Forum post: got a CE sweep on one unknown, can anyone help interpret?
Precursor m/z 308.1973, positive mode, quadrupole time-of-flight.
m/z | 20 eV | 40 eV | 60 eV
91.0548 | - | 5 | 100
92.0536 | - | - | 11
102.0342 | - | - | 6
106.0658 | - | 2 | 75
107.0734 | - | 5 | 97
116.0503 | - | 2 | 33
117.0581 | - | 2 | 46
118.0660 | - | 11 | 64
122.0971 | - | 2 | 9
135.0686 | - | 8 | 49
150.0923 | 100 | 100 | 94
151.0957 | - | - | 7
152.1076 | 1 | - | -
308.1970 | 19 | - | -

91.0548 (C7H7+) becomes the base peak at high energy, while 150.0923 (C9H12NO+) holds that role at low energy.
Q: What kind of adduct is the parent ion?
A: [M+H]+
Q: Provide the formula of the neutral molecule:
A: C16H25N3O3
Q: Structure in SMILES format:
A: COCCN1CCN(Cc2c(C)cc(OC)nc2C)CC1=O
